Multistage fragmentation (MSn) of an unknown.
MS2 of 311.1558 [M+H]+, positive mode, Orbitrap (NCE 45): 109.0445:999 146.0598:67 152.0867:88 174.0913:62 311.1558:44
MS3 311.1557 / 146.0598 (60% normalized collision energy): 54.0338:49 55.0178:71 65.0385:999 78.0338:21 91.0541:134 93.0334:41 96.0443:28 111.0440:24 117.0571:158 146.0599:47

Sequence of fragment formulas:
C19H20FN2O+, minus C10H12FN gives C9H8NO+
1. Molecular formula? C19H19FN2O
2. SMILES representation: Fc1ccccc1CN1CCCC(c2nc3ccccc3o2)C1
